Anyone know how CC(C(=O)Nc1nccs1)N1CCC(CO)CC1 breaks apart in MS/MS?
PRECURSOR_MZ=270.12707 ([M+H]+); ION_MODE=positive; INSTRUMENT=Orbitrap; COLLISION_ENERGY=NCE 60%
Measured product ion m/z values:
56.04932 5 C3H6N+
58.06494 7 C3H8N+
67.05400 4 C5H7+
79.05400 2 C6H7+
81.06963 3 C6H9+
83.04887 7 C5H7O+
124.11184 5 C8H14N+
142.12246 100 C8H16NO+
